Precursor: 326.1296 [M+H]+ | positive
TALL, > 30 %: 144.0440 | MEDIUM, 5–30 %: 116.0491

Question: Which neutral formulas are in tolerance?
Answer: C8H14F3N9O2 (+0.2 ppm), C15H20ClF4N (+0.9 ppm), C18H16FN3O2 (-1.0 ppm), C12H24ClN3O3S (-1.1 ppm), C9H18F2N7O2P (-1.4 ppm); 24 CHNOPSFCl formulas within 5 ppm
Question: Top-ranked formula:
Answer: C18H16FN3O2
Question: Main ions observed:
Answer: 144.0440 C9H6NO+, 116.0491 C8H6N+
Question: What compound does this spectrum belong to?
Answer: N-(3-fluoro-4-methylphenyl)-2-[(1H-indol-3-yl)formamido]acetamide
Question: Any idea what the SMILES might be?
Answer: Cc1ccc(NC(=O)CNC(=O)c2c[nH]c3ccccc23)cc1F
Question: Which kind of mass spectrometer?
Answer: Orbitrap ID-X
Question: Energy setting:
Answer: NCE 60
